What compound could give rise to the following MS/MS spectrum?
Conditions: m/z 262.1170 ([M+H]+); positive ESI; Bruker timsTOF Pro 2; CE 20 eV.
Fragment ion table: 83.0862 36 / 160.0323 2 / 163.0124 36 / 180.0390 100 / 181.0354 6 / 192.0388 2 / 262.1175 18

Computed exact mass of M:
261.1089
Formula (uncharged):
C11H14F3N3O
Report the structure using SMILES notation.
CC1(C)CCC1NC(=O)c1nc[nH]c1C(F)(F)F
